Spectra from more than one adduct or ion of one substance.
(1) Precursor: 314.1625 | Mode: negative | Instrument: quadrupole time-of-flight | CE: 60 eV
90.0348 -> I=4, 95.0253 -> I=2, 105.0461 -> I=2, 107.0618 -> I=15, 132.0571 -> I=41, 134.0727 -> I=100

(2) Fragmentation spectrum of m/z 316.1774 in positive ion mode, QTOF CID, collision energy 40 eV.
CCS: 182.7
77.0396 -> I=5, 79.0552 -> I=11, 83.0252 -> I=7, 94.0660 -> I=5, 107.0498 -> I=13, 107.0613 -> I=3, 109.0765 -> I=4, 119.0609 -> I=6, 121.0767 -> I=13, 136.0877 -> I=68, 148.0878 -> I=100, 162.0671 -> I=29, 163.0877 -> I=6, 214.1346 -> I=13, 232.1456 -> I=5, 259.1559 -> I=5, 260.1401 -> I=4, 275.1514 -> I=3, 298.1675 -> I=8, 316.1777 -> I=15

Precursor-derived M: 315.1698 from 314.1625 as [M-H]-, 315.1701 from 316.1774 as [M+H]+.
formula: C16H21N5O2
fragments: from the [M-H]- precursor, 134.0727 C7H8N3-, 132.0571 C7H6N3-, 107.0618 C6H7N2-, 90.0348 C6H4N-
smiles: c1(C2CC(O)C(CNc3ncnc4c3CCC4)C2)nc(C)no1
